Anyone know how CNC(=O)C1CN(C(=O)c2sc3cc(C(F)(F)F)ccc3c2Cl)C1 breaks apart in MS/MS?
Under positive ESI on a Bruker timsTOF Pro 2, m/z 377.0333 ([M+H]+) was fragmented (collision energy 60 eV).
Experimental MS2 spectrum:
mz, Rel. Int., label
86.0601, 0.026, C4H8NO+
190.9878, 0.281, 
199.9909, 0.254, 
234.9599, 1.000, C9H3ClF3S+
262.9550, 0.408, C10H3ClF3OS+
Ion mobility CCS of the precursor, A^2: 180.6
